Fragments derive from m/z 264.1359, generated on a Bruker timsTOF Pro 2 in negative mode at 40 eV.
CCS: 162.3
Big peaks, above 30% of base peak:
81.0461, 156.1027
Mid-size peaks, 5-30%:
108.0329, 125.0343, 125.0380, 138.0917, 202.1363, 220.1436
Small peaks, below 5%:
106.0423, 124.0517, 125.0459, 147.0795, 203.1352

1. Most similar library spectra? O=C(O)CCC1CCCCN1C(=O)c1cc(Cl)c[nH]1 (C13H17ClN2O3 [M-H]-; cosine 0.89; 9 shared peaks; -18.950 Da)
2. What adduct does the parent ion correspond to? [M-H]-
3. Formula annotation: C13H19N3O3
4. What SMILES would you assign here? Cc1nc(C(=O)N2CCCCC2CCC(=O)O)c[nH]1
